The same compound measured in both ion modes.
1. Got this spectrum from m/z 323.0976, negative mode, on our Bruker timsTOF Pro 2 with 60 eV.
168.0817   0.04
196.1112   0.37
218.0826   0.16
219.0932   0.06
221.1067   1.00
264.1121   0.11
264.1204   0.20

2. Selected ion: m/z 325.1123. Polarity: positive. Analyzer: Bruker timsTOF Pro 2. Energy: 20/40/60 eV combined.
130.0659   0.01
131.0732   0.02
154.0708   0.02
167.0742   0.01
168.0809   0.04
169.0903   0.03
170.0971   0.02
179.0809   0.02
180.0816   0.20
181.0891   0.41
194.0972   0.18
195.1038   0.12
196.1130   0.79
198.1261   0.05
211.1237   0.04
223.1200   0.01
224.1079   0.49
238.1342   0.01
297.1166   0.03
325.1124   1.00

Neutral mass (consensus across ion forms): 324.1049 from 323.0976 as [M-H]-, 324.1050 from 325.1123 as [M+H]+
- Formula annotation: C17H16N4OS
- Interpreted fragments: from the [M+H]+ precursor, 224.1079 C15H14NO+; 196.1130 C14H14N+; 194.0972 C14H12N+; 181.0891 C13H11N+; 180.0816 C13H10N+
- Putative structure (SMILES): Cc1ccc2nc3c(c(C(=O)Nc4nncs4)c2c1)CCCC3
